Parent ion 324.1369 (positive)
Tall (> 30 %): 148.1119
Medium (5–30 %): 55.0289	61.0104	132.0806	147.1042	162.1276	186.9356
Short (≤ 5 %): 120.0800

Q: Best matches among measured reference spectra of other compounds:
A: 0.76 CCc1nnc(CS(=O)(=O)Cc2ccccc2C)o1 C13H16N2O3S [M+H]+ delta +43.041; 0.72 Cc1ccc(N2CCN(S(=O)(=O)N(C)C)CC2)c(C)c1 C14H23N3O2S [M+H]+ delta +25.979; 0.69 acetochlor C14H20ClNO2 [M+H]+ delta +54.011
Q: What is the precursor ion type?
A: [M+H]+
Q: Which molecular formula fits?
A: C15H21N3O3S
Q: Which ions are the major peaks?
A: 162.1276 C11H16N+; 148.1119 C10H14N+; 147.1042 C10H13N+; 55.0289 C2H3N2+
Q: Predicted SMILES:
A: Cc1onc(N)c1S(=O)(=O)N(C)c1ccc(C(C)(C)C)cc1
Q: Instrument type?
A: Orbitrap ID-X
Q: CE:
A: NCE 60%
